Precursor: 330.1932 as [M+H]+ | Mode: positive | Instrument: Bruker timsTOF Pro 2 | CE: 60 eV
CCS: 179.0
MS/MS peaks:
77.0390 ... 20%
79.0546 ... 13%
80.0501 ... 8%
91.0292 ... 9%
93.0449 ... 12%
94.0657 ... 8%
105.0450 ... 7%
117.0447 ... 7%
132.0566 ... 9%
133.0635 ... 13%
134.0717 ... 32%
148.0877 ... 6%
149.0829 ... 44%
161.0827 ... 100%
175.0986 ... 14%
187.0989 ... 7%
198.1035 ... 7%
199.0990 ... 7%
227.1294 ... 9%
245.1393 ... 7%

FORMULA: C17H23N5O2
SMILES: Cc1nnc(N2CCC(C(O)C(=O)NC3CC3)CC2)c(C#N)c1C
